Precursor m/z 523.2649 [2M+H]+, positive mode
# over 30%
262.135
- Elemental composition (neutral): C14H16FN3O
- Write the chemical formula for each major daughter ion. 262.135 C14H17FN3O+
- Instrument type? Bruker timsTOF Pro 2
- Which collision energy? 40 eV
- Collision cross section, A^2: 217.4
